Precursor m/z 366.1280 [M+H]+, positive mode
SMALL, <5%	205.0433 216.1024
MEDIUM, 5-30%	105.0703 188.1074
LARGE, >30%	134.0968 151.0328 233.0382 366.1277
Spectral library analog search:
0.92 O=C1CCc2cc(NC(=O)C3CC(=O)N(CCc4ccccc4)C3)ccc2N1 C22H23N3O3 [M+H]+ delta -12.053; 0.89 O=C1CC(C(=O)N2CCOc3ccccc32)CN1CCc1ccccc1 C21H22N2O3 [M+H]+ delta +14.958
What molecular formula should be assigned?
C20H19N3O2S
Assigned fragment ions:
233.0382 C11H9N2O2S+, 188.1074 C12H14NO+, 151.0328 C7H7N2S+, 134.0968 C9H12N+, 105.0703 C8H9+
Structure, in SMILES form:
O=C(Nc1ccc2scnc2c1)C1CC(=O)N(CCc2ccccc2)C1
Instrument:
Bruker timsTOF Pro 2
CE:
20 eV
CCS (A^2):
188.1
